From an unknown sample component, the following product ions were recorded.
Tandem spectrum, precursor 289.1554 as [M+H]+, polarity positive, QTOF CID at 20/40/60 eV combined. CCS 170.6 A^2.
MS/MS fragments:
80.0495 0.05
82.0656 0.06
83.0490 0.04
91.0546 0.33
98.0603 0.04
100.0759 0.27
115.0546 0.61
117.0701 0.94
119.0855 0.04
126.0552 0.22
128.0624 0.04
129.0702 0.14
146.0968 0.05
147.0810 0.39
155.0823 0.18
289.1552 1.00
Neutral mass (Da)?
288.1474
State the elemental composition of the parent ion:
C16H21N2O3+
Annotated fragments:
147.0810 C10H11O+, 117.0701 C9H9+, 115.0546 C9H7+, 100.0759 C5H10NO+, 91.0546 C7H7+
Any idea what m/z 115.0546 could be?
C9H7+
To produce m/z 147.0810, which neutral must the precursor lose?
C6H10N2O2
Diagnostic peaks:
91.0546 = benzyl/tropylium
Write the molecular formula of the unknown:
C16H20N2O3
What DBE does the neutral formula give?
8
Which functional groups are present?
alcohol; urea; benzene ring; piperidine; pyrrolidine
Write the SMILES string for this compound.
O=C(NCc1cccc2c1CCOC2)N1CC2CC2(O)C1
